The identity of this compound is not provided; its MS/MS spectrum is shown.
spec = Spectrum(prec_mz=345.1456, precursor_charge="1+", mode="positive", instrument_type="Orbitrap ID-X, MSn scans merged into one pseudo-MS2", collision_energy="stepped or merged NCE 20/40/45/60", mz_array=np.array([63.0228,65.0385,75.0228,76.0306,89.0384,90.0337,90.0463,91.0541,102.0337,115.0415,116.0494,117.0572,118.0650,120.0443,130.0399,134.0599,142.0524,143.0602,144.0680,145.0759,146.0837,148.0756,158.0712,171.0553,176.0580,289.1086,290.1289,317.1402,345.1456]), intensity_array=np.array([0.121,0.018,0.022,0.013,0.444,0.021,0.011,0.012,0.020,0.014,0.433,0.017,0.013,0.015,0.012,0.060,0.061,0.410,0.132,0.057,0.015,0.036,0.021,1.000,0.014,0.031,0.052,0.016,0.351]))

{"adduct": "[M+H]+", "formula": "C19H16N6O", "smiles": "Cc1nc(-c2cccc(NC(=O)c3ccc(-n4ccnc4)cc3)c2)n[nH]1"}
